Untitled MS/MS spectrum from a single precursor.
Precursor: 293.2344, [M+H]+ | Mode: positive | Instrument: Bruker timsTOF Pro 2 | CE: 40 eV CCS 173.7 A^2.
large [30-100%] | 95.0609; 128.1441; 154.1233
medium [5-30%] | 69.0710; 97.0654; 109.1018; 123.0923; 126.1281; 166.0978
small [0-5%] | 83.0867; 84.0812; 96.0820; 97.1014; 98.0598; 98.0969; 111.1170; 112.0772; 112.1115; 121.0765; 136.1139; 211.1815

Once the [M+H]+ adduct is accounted for, M = 293.2344 - 1.0073 = 292.2271 Da.
Candidates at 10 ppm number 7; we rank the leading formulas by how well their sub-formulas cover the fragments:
C16H28N4O +2.8 ppm, 93%
C9H25FN10 +8.1 ppm, 46%
C13H29FN4O2 -1.1 ppm, 45%
A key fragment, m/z 211.1815, matches C12H23N2O+ derived from C16H28N4O and has no counterpart in C9H25FN10.
Since C16H28N4O explains more fragment intensity than any rival, it was chosen (+2.8 ppm, RDBE 5).
Fragment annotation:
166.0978 C8H12N3O+, loss of C8H17N
154.1233 C9H16NO+, loss of C7H13N3
128.1441 C8H18N+, loss of C8H11N3O
126.1281 C8H16N+, loss of C8H13N3O
95.0609 C5H7N2+, loss of C11H22N2O
Cleavage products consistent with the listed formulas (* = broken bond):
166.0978 *C(=O)NCCCc1cn[nH]c1C
154.1233 *C(=O)N1CC(C)CCCC1C
128.1441 *N1CC(C)CCCC1C
126.1281 *N1CC(C)CCCC1C
The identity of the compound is Cc1[nH]ncc1CCCNC(=O)N1CC(C)CCCC1C, formula C16H28N4O.
